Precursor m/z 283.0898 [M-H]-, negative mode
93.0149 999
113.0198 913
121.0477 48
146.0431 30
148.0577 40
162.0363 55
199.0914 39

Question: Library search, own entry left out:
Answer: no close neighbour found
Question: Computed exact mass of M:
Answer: 284.0972
Question: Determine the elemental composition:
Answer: C13H14F2N2O3
Question: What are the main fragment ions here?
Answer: 162.0363 C9H5FNO-, 113.0198 C6H3F2-, 93.0149 C6H2F-
Question: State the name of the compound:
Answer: 2-[4-(2,4-difluorobenzoyl)piperazin-1-yl]acetic acid
Question: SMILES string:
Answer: O=C(O)CN1CCN(C(=O)c2ccc(F)cc2F)CC1
Question: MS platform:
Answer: Bruker timsTOF Pro 2
Question: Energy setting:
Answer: 40 eV
Question: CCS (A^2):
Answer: 168.4
